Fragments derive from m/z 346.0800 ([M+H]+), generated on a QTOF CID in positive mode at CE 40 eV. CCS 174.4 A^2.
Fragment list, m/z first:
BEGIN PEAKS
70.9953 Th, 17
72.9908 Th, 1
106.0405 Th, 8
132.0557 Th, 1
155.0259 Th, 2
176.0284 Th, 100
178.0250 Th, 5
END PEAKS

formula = C15H15N5OS2
smiles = CCCc1cc(O)nc(SCc2csc(-c3ncccn3)n2)n1
